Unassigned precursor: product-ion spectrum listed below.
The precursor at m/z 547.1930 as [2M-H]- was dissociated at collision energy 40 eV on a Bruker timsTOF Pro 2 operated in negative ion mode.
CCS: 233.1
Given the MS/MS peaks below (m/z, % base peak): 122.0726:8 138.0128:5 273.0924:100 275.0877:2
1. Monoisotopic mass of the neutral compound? 274.1001
2. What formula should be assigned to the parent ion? C24H27N12S2-
3. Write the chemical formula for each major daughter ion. 273.0924 C12H13N6S-; 138.0128 C5H4N3S-; 122.0726 C6H8N3-
4. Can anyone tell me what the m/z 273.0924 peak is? C12H13N6S-
5. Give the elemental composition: C12H14N6S
6. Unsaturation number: 9
7. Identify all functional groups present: nitrile; pyrrolidine
8. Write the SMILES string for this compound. Cc1nc(C2CCN(c3snc(C)c3C#N)C2)n[nH]1
